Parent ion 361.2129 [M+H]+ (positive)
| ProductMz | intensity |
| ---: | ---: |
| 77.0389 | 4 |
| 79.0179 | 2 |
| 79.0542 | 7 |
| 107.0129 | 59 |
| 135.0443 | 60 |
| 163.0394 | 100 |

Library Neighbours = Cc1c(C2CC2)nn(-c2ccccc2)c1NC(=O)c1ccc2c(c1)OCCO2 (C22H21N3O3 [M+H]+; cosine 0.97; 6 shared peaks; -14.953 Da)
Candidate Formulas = C20H28N2O4 (+2.0 ppm), C17H32ClF3O2 (+3.7 ppm), C19H31F2O2P (+7.4 ppm); 41 CHNOPSFCl formulas within 10 ppm
Formula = C20H28N2O4
Fragments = 163.0394 C9H7O3+, 135.0443 C8H7O2+, 107.0129 C6H3O2+, 79.0542 C6H7+, 77.0389 C6H5+
Smiles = CC(C)C(C)NC(=O)C1CCN(C(=O)c2ccc3c(c2)OCCO3)CC1
Instrument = Bruker timsTOF Pro 2
Collision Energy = 60 eV
Ccs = 193.3
